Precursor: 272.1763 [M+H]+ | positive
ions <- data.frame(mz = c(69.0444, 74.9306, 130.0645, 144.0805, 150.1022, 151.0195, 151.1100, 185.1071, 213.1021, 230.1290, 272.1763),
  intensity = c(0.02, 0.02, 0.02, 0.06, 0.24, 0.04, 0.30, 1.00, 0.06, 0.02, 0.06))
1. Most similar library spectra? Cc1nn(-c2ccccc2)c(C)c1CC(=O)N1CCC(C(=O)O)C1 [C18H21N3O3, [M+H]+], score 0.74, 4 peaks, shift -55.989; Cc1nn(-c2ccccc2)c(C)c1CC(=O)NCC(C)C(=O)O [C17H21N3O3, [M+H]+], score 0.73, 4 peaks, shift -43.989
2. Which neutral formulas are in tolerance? C16H21N3O (+2.1 ppm), C14H26NO2P (-4.0 ppm), C15H26ClNO (-4.7 ppm); 5 CHNOPSFCl formulas within 5 ppm
3. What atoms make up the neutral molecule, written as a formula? C16H21N3O
4. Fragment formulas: 213.1021 C13H13N2O+; 185.1071 C12H13N2+; 151.1100 C8H13N3+; 150.1022 C8H12N3+
5. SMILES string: Cc1nn(-c2ccccc2)c(C)c1CC(=O)NC(C)C
6. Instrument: Orbitrap ID-X
7. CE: NCE 45
